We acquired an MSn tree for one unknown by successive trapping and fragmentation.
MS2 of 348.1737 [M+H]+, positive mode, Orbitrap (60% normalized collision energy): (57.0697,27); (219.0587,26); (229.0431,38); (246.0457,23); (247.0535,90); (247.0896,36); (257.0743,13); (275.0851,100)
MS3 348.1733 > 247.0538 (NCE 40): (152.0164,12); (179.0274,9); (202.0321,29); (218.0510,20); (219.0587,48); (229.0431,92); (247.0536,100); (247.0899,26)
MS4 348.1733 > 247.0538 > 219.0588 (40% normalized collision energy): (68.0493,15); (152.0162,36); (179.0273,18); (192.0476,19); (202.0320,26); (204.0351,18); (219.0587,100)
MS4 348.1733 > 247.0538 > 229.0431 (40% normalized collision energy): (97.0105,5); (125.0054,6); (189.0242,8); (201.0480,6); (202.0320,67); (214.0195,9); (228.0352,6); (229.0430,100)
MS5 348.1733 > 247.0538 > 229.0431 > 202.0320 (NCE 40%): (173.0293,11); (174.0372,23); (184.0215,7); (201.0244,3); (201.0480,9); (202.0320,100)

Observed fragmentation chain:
C18H26N3O2S+ -(C6H15N)-> C12H11N2O2S+ -(CO)-> C11H11N2OS+
C18H26N3O2S+ -(C6H15N)-> C12H11N2O2S+ -(H2O)-> C12H9N2OS+ -(CHN)-> C11H8NOS+
Formula	C18H25N3O2S
Smiles	CCOc1ccc2nc(N3CCC(C(=O)NC(C)(C)C)C3)sc2c1
Name	N-tert-butyl-1-(6-ethoxy-1,3-benzothiazol-2-yl)pyrrolidine-3-carboxamide
